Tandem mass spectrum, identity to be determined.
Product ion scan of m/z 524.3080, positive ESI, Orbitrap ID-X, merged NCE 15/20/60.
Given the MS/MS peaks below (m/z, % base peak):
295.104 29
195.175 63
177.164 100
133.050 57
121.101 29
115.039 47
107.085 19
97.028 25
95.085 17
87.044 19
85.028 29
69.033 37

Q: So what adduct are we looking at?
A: [M+NH4]+
Q: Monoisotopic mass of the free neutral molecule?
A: 506.2727
Q: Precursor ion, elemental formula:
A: C24H46NO11+
Q: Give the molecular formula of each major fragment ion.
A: 295.104 C11H19O9+, 195.175 C13H23O+, 177.164 C13H21+, 133.050 C5H9O4+, 121.101 C9H13+, 115.039 C5H7O3+, 85.028 C4H5O2+, 69.033 C4H5O+
Q: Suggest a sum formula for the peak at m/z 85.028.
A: C4H5O2+
Q: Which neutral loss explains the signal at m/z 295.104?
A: C13H27NO2
Q: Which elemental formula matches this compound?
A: C24H42O11
Q: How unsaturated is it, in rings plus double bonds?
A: 4
Q: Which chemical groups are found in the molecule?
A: alcohol; glycoside
Q: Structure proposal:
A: CC(O)C=CC1C(C)CC(OC2OC(COC3OCC(O)(CO)C3O)C(O)C(O)C2O)CC1(C)C
